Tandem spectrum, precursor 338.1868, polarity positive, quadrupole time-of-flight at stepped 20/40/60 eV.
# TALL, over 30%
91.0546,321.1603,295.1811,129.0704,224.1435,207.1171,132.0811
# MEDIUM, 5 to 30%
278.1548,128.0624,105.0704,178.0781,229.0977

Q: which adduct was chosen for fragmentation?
[M+H]+
What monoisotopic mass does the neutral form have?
337.1790
Propose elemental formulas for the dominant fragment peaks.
321.1603 C20H21N2O2+, 295.1811 C19H23N2O+, 224.1435 C16H18N+, 129.0704 C10H9+, 91.0546 C7H7+
So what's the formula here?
C20H23N3O2
Index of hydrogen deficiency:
11
Functional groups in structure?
amide, urea, benzene ring
Give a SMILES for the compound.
NC(=O)NCCC(=O)N1CCc2ccccc2C1Cc1ccccc1
